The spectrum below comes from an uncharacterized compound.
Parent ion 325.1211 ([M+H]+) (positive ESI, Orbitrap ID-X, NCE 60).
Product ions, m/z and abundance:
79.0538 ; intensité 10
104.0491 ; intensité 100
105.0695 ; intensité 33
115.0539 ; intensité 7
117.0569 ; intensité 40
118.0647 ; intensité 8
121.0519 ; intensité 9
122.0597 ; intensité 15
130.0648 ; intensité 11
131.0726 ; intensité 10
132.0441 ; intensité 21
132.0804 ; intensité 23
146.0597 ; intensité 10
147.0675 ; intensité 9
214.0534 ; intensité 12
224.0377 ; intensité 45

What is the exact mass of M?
324.1144
Anyone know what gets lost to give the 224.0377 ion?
C5H11NO
Determine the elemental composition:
C15H20N2O4S
RDB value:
7
Groups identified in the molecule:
amide; aniline nitrogen; sulfonamide; benzene ring; morpholine
Please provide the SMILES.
C1COC(C)CN1C(=O)c1cccc(N2CCCS2(=O)=O)c1
